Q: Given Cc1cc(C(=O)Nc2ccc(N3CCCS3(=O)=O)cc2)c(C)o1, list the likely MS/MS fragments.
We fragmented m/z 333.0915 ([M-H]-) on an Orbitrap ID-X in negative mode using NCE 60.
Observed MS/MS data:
         M/Z    Intensity        label
--------------------------------------
     63.9622          100         O2S-
     95.0504            7       C6H7O-
    119.0617            4      C7H7N2-
    122.0613            8      C7H8NO-
    123.0648            5
    150.0564            8
    151.0594           10
